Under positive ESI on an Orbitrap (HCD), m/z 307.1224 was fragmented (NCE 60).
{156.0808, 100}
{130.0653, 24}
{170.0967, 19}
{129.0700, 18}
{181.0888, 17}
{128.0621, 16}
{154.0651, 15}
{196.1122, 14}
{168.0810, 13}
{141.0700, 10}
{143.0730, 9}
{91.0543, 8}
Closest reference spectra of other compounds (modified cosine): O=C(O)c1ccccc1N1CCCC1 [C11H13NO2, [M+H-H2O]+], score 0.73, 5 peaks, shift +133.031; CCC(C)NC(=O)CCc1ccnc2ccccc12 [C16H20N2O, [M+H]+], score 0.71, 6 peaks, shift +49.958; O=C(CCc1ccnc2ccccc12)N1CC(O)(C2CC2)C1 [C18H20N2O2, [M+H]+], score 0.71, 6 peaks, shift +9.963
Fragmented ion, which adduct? [M+H]+
Possible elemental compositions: C8H17F3N4O5 (+0.1 ppm), C14H18N4O2S (+0.3 ppm), C22H14N2 (-1.9 ppm), C11H22ClF3N2S (+2.3 ppm), C9H18F4N4OS (+4.5 ppm); 21 CHNOPSFCl formulas within 5 ppm
What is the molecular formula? C14H18N4O2S
Any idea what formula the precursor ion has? C14H19N4O2S+
What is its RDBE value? 8
Putative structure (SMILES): NS(=O)(=O)CCc1cn(-c2cccc3c2CCCC3)nn1
